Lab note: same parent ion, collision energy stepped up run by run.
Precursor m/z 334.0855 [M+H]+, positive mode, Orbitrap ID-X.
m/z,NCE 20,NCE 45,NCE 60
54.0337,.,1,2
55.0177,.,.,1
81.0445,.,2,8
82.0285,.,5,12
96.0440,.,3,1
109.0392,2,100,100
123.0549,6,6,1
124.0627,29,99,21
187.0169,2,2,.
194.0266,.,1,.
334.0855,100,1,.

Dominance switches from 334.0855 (C15H16N3O4S+) to 109.0392 (C5H5N2O+) across the collision energy range.
Question: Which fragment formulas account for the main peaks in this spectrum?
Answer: 124.0627 C6H8N2O+, 109.0392 C5H5N2O+
Question: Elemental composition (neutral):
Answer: C15H15N3O4S
Question: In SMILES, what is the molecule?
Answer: COc1ccc(NS(=O)(=O)c2ccc3c(c2)CC(=O)N3C)cn1
